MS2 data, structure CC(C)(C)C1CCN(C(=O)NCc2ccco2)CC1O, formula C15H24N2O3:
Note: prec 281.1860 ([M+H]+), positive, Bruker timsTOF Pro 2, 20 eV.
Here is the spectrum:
81.0349	45	C5H5O+
110.0610	31	C6H8NO+
128.0713	103	C6H10NO2+
140.1443	953	C9H18N+
158.1545	93	C9H20NO+
166.1235	319	C10H16NO+
184.1342	999	C10H18NO2+
195.1502	58	C11H19N2O+
213.1607	86	C11H21N2O2+
263.1762	59	C15H23N2O2+
281.1871	390	C15H25N2O3+
